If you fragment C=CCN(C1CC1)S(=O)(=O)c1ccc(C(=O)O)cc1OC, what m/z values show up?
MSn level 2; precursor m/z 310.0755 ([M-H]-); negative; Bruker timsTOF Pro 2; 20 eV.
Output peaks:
Product m/z | norm. int. | Annotation
----- | ----- | -----
266.0864 | 100 | C13H16NO3S-
310.0755 | 17 | C14H16NO5S-
170.0042 | 15 | C7H6O3S-
171.0119 | 12 | C7H7O3S-
160.0434 | 11 | C6H10NO2S-
251.0625 | 7 | C12H13NO3S-
Collision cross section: 174.8
